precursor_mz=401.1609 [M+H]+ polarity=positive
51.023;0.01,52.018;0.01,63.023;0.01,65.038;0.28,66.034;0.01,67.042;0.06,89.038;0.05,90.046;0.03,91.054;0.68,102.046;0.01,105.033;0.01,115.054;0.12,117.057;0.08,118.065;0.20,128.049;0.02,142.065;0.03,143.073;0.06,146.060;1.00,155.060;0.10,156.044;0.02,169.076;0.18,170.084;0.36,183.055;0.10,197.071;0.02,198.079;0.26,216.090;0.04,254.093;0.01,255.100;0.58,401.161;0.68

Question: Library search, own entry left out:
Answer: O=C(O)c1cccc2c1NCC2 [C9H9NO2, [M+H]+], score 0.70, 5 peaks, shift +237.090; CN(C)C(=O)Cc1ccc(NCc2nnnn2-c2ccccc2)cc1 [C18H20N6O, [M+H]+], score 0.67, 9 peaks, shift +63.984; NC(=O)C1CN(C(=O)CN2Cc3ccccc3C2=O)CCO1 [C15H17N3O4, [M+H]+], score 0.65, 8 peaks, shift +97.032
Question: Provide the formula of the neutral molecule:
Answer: C23H20N4O3
Question: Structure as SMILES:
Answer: CN1C(=O)C(c2c(-c3ccccc3)[nH]c3c2c(=O)n(C)c(=O)n3C)c2ccccc21
Question: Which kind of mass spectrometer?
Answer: Orbitrap ID-X, MSn scans merged into one pseudo-MS2
Question: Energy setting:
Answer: NCE 20/30/40/60 merged
